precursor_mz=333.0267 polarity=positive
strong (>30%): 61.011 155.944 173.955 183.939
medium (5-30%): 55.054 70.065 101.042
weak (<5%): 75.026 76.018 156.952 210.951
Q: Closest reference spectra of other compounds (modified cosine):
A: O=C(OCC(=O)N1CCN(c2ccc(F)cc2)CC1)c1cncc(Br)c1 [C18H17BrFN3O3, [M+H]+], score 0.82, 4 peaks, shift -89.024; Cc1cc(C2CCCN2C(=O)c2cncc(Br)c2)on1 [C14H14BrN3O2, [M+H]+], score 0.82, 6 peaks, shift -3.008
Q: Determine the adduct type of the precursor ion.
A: [M+H]+
Q: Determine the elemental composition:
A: C12H17BrN2O2S
Q: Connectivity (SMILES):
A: COC(CCSC)CNC(=O)c1cncc(Br)c1
Q: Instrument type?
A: Orbitrap ID-X
Q: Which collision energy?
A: 60% (normalized)
